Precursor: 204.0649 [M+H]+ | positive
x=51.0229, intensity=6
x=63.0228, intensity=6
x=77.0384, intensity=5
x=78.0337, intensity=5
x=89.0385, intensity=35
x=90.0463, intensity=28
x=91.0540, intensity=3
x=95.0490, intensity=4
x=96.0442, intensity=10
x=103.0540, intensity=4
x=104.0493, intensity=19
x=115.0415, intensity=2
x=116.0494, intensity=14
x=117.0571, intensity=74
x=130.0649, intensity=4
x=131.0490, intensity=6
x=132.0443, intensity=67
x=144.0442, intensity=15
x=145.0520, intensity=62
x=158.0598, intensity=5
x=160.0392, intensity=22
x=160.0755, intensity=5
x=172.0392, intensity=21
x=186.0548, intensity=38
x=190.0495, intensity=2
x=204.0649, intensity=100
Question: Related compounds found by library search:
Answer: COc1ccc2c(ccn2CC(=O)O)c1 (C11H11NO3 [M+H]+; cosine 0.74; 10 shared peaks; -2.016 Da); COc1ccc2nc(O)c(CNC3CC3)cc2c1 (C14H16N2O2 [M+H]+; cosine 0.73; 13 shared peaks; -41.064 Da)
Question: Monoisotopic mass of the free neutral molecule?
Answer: 203.0582
Question: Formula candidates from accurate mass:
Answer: C6H10ClN5O (+1.2 ppm), C5H10N5O2P (+2.0 ppm), C11H9NO3 (-3.1 ppm), C6H9F4NO2 (+3.4 ppm); 5 CHNOPSFCl formulas within 5 ppm
Question: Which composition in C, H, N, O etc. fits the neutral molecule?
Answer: C11H9NO3
Question: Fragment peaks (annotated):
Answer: 186.0548 C11H8NO2+, 172.0392 C10H6NO2+, 160.0755 C10H10NO+, 160.0392 C9H6NO2+, 145.0520 C9H7NO+, 144.0442 C9H6NO+, 117.0571 C8H7N+, 116.0494 C8H6N+
Question: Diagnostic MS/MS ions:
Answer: 77.0384 = phenyl
Question: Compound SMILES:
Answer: Cn1cc(C(=O)O)c2ccccc2c1=O
Question: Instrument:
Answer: Orbitrap ID-X, MSn scans merged into one pseudo-MS2
Question: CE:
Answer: NCE 20/40/45/60 merged
